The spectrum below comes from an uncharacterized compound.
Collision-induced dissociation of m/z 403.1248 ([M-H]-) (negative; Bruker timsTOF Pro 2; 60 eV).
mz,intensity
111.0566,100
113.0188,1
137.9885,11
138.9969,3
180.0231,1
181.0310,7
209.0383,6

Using [M-H]-, the arithmetic 403.1248 + 1.0073 gives 404.1321 Da for M.
Considering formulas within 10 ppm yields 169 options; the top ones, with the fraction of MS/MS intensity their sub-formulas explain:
C19H27ClFO4P +0.3 ppm, 100%
C19H21FN4O3S +0.6 ppm, 100%
C16H26Cl2N6S +1.0 ppm, 100%
C15H20N10S2 +1.7 ppm, 100%
Coverage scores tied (C19H21FN4O3S, C15H20N10S2); formula set to C19H21FN4O3S (+0.6 ppm, RDBE 11).
Major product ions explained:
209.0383 C9H9N2O2S-, loss of C10H11FN2O
137.9885 C5H2N2OS-, loss of C14H18FN2O2
111.0566 C5H7N2O-, loss of C14H13FN2O2S
Matched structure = N-(4-{2-[2-(2-fluorophenyl)-3-oxopiperazin-1-yl]-2-oxoethyl}-1,3-thiazol-2-yl)-2-methylpropanamide, C19H21FN4O3S, CC(C)C(=O)Nc1nc(CC(=O)N2CCNC(=O)C2c2ccccc2F)cs1
